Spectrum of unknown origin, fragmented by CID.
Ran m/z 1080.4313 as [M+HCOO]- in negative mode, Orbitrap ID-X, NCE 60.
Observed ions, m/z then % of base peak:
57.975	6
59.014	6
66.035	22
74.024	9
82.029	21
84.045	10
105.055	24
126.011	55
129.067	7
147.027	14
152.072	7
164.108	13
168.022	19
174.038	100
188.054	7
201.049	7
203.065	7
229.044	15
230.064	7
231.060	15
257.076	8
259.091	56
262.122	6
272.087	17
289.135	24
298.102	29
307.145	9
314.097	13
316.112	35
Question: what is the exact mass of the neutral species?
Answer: 1035.4331
Question: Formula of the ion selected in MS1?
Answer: C56H67ClN7O11S-
Question: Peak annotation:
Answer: 316.112 C16H18N3O2S-; 298.102 C16H16N3OS-; 259.091 C14H15N2OS-; 126.011 C6H5ClN-; 66.035 C4H4N-
Question: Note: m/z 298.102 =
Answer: C16H16N3OS-
Question: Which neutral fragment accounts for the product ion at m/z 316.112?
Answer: C40H49ClN4O9
Question: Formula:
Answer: C55H66ClN7O9S
Question: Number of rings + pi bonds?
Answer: 26
Question: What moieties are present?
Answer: amide, alcohol, aniline nitrogen, benzene ring, pyrrolidine, thiazole, aryl chloride
Question: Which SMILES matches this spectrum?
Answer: CC(=O)N1c2ccc(-c3ccc(C(=O)NCCOCCOCCOCC(=O)NC(C(=O)N4CC(O)CC4C(=O)NCc4ccc(-c5scnc5C)cc4)C(C)(C)C)cc3)cc2C(Nc2ccc(Cl)cc2)CC1C
Question: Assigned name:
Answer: MZP-54
